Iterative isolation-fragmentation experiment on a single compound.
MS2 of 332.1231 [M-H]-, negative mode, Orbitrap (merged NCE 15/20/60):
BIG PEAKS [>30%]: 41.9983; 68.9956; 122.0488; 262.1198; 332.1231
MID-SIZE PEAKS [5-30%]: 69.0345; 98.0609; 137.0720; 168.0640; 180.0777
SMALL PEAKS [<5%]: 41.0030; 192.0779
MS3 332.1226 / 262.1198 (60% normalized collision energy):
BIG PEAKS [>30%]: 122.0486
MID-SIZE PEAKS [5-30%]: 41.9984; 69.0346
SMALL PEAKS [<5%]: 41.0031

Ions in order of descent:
C14H17F3N3O3-, minus CHF3 gives C13H16N3O3-
Q: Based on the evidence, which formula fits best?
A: C14H18F3N3O3
Q: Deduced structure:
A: COc1ncc(C)cc1NC(=O)N1CCC(O)(C(F)(F)F)CC1
